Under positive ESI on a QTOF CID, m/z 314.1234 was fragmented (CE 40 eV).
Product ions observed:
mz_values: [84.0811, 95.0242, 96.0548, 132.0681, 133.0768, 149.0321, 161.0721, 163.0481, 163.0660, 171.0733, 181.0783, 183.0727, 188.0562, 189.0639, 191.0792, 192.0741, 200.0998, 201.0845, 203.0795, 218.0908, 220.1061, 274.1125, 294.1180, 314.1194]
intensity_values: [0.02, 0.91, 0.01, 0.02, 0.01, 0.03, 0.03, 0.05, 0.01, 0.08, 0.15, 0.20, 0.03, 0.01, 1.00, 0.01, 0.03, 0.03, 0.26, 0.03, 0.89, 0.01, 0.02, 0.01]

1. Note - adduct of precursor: [M+H]+
2. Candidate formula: C13H14F3N5O
3. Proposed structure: O=C(c1cc[nH]n1)N1CCCC(c2ncc(C(F)(F)F)[nH]2)C1
